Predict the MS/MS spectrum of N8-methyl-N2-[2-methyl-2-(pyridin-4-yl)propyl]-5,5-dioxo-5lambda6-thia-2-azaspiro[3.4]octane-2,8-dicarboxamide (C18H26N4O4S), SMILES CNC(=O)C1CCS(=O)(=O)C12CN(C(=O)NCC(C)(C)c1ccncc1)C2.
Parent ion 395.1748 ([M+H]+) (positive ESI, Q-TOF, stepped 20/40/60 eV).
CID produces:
>30%: [395.175 [C18H27N4O4S+]]
5-30%: [106.066 [C7H8N+] 108.045 [C6H6NO+] 121.089 [C8H11N+] 122.061 [C7H8NO+] 122.097 [C8H12N+] 123.068 153.067 [C7H9N2O2+] 177.103 [C10H13N2O+] 219.080 245.059 [C9H13N2O4S+]]
CCS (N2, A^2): 186.7
